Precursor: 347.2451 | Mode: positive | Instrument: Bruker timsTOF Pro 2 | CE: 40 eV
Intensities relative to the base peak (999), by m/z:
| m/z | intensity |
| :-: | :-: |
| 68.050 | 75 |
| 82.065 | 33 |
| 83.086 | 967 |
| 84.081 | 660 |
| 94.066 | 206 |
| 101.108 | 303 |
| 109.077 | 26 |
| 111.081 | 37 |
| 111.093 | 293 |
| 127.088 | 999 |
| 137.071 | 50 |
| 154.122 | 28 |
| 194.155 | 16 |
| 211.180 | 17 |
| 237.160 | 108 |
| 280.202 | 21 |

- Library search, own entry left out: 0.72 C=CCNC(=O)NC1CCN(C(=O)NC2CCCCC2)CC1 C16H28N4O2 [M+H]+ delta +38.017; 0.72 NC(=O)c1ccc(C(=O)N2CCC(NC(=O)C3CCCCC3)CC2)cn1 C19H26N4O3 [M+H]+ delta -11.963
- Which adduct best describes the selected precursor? [M+H]+
- What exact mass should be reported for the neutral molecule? 346.2369
- Formula: C19H30N4O2
- Present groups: amide; urea; piperidine
- Which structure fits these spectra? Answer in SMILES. C(Cn1cccc1)NC(=O)NC1CCN(C(=O)C2CCCCC2)CC1
